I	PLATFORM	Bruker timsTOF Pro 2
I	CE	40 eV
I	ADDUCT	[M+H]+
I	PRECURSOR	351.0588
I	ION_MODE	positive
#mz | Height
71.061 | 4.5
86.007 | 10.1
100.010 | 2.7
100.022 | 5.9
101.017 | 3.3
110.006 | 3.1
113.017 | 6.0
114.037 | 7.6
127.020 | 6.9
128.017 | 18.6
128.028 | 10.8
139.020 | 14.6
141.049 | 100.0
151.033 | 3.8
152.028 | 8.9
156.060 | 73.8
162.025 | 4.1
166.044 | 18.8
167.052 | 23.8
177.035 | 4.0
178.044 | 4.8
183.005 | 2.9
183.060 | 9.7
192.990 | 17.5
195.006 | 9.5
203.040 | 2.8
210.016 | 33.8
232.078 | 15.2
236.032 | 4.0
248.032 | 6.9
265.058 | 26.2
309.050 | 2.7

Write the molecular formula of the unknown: C14H14N4O3S2
Moieties: amide, thiophene, thiazole
Structure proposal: CCN(C(C)=O)c1nc(Cn2nc(-c3cccs3)oc2=O)cs1
